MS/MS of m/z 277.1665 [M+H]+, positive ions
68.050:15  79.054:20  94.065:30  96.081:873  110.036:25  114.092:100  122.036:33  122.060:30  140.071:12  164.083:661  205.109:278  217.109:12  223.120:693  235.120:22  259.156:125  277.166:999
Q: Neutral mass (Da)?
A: 276.1586
Q: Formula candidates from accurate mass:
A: C14H20N4O2 (+2.2 ppm), C12H25N2O3P (-3.8 ppm), C9H20F4N4O (+6.9 ppm), C13H24O6 (+7.0 ppm); 8 CHNOPSFCl formulas within 10 ppm
Q: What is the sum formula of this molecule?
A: C14H20N4O2
Q: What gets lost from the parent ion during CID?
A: H2O (water) to 259.156
Q: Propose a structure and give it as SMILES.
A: O=C(Nc1cnn(CC2CC2)c1)N1CC(O)C2(CC2)C1
Q: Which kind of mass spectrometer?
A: Bruker timsTOF Pro 2
Q: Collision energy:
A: 20 eV
Q: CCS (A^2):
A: 174.3
